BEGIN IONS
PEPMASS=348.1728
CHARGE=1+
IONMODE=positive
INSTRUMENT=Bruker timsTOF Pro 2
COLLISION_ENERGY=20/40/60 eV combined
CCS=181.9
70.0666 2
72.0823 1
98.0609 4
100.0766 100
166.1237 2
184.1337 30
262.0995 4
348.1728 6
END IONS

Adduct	[M+H]+
Neutral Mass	347.1645
Candidate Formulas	C17H27ClFNO3 (-2.4 ppm), C18H22FN3O3 (+2.9 ppm), C10H26FN5O5S (+4.8 ppm); 52 CHNOPSFCl formulas within 10 ppm
Formula	C18H22FN3O3
Precursor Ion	C18H23FN3O3+
Fragments	262.0995 C13H13FN3O2+, 184.1337 C10H18NO2+, 100.0766 C5H10NO+, 98.0609 C5H8NO+
Diagnostic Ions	100.0766 = methylene-morpholinium
Groups	alcohol; tertiary amine; benzene ring; morpholine; aryl fluoride
Smiles	OC1CCCC1C1COCCN1Cc1nc(-c2ccccc2F)no1
